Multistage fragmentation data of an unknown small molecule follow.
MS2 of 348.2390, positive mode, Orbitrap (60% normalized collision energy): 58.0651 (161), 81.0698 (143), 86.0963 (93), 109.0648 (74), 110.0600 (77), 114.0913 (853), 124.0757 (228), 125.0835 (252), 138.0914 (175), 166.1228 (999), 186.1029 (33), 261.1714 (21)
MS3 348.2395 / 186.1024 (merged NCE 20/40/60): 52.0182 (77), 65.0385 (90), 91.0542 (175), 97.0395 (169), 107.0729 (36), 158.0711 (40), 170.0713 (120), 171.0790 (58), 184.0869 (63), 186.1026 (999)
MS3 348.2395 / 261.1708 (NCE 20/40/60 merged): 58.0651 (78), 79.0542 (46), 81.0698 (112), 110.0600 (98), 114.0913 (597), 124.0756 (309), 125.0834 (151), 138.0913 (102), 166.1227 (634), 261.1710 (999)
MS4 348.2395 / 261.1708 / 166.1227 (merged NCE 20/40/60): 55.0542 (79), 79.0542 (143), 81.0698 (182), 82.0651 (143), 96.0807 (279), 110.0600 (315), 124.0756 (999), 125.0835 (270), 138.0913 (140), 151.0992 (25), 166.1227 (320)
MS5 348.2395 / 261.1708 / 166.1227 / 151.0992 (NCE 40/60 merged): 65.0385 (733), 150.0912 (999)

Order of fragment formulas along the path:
C18H30N5O2+, minus C7H18N2O2 gives C11H12N3+
C18H30N5O2+, minus C4H9NO gives C14H21N4O+, minus C4H5N3 gives C10H16NO+, minus CH3 gives C9H13NO+
Name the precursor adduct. [M+H]+. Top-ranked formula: C18H29N5O2. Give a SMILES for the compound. C1COCCN1CCN(C)C(=O)C1CCC(Nc2cnccn2)CC1.
